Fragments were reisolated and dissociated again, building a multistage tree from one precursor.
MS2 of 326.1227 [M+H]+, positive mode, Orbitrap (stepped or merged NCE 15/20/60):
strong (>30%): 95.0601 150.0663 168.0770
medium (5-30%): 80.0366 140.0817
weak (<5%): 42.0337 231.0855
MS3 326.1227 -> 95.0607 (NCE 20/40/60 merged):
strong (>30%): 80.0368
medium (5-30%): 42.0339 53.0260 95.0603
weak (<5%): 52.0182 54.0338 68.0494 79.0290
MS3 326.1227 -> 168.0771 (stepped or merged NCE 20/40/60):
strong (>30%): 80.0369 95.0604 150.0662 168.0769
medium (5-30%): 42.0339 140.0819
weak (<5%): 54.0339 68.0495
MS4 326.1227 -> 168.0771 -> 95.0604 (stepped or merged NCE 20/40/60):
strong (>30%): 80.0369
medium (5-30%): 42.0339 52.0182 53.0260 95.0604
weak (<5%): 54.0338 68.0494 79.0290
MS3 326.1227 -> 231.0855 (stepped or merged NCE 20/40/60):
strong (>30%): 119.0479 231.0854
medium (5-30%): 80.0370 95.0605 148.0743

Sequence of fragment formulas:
C14H15F3N5O+ -(C9H8F3N3O)-> C5H7N2+
C14H15F3N5O+ -(C5H5NO)-> C9H10F3N4+
formula: C14H14F3N5O
smiles: CN(C)c1cnc(C(=O)N(CC(F)(F)F)c2ccccn2)cn1
